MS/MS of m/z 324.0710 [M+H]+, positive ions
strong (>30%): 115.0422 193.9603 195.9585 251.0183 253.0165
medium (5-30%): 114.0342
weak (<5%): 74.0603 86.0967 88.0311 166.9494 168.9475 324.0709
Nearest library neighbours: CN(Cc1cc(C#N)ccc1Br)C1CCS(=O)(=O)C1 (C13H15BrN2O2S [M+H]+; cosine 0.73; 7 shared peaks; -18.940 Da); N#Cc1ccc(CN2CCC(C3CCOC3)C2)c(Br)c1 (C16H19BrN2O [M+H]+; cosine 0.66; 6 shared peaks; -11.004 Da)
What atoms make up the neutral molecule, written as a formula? C14H18BrN3O
Assigned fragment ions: 251.0183 C11H12BrN2+, 193.9603 C8H5BrN+, 115.0422 C8H5N+, 114.0342 C8H4N+, 74.0603 C3H8NO+
Substructures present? amide, secondary amine, nitrile, benzene ring, aryl bromide
Structure, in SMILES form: c1(C#N)ccc(CNC(C)(C)C(=O)N(C)C)c(Br)c1
MS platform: Bruker timsTOF Pro 2
Collision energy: stepped 20/40/60 eV
CCS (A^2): 168.8
